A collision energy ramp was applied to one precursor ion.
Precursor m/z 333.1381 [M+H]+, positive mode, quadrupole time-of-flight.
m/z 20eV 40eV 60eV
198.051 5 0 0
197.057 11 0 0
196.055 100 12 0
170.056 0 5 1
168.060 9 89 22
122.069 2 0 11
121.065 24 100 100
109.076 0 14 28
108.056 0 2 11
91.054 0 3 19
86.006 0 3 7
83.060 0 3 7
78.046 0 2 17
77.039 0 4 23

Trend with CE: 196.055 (C8H10N3OS+) dominant early, 121.065 (C8H9O+) dominant late.
- Major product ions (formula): 196.055 C8H10N3OS+; 168.060 C7H10N3S+; 121.065 C8H9O+; 108.056 C5H6N3+; 91.054 C7H7+; 78.046 C6H6+; 77.039 C6H5+
- Based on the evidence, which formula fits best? C16H20N4O2S
- Suggested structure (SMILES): COc1ccc(CNC(=O)C(C)Sc2nc(C)cc(N)n2)cc1
- Identity: 2-[(4-amino-6-methylpyrimidin-2-yl)sulfanyl]-N-[(4-methoxyphenyl)methyl]propanamide
